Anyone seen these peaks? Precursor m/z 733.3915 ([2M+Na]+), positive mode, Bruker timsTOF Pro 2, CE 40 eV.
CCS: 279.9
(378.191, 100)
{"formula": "C19H25N5O2"}
